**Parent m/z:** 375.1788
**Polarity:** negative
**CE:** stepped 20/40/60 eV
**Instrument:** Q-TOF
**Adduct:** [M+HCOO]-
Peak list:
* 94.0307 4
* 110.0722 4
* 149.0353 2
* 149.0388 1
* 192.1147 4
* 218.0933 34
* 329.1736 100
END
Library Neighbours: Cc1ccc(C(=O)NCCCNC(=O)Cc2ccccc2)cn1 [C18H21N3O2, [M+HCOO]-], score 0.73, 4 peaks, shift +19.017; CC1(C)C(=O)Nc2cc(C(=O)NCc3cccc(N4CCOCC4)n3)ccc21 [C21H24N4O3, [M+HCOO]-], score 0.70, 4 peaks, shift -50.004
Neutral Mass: 330.1804
Formula: C16H22N6O2
Fragments: 329.1736 C16H21N6O2-; 218.0933 C11H12N3O2-; 192.1147 C10H14N3O-
Smiles: CCn1cc(NC(=O)NCc2cccnc2N2CCOCC2)cn1
